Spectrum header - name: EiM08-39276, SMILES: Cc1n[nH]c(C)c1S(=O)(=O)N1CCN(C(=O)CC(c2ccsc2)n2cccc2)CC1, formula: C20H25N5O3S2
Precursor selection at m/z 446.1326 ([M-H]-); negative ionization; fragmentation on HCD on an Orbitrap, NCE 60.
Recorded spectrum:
abundant: 66.0341 94.0527 110.0475 158.0142 | less abundant: 55.0182 79.9564 95.0605 159.0220
